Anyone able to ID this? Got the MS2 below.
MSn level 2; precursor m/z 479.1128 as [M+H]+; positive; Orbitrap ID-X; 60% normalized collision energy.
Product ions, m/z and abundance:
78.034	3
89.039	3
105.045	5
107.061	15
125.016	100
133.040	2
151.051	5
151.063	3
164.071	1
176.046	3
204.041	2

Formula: C24H19ClN4O5
Smiles: c1cc(Cl)ccc1Cn1c(=O)c2ncccc2n(CC(=O)Nc2ccc3c(c2)OCCO3)c1=O
